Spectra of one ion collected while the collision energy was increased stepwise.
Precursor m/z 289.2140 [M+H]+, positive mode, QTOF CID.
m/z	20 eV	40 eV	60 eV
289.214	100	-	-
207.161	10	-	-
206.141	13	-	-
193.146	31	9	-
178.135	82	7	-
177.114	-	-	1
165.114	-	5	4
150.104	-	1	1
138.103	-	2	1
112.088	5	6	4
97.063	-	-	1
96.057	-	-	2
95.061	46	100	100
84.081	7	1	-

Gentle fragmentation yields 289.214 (C15H25N6+) as the main ion, while stronger fragmentation makes 95.061 (C5H7N2+) the main ion.
Which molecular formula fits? C15H24N6. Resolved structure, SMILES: CC(C)c1nc(C2CCCCN2Cc2ccnn2C)n[nH]1.
